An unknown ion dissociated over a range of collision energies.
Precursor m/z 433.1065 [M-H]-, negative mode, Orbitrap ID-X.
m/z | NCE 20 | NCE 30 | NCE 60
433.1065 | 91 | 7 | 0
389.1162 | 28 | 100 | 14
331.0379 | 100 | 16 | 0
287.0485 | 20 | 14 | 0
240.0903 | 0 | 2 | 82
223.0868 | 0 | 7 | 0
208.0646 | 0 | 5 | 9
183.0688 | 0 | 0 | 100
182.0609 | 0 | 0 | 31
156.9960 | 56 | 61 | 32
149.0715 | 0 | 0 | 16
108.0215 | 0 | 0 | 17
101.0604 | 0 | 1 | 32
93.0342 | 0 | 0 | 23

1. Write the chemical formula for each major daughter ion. 389.1162 C19H21N2O5S-; 331.0379 C15H11N2O5S-; 287.0485 C14H11N2O3S-; 156.9960 C6H5O3S-; 149.0715 C8H9N2O-; 101.0604 C5H9O2-; 93.0342 C6H5O-
2. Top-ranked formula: C20H22N2O7S
3. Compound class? Benzene and substituted derivatives / Benzoic acids and derivatives
4. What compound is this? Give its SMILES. CC(C)(C)C(=O)Oc1ccc(S(=O)(=O)Nc2ccccc2C(=O)NCC(=O)O)cc1
5. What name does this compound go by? Sivelestat
